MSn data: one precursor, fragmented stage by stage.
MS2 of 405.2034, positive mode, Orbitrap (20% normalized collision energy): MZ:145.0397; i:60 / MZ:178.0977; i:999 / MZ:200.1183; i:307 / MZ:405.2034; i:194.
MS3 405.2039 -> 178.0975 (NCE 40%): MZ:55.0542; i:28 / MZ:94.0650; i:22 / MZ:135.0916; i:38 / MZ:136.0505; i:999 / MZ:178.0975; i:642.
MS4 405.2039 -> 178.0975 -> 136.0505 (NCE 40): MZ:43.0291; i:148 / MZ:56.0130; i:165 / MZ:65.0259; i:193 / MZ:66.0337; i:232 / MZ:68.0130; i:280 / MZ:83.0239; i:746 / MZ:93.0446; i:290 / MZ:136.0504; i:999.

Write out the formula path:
C22H25N6O2+ -(C13H13N3O)-> C9H12N3O+ -(C3H6)-> C6H6N3O+
Which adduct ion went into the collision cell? [M+H]+
What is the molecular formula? C22H24N6O2
Write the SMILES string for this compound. n1(-c2ccccc2)ncc2c1CCN(C(=O)C(=O)Nc1c3c(nn1C)CCCC3)C2
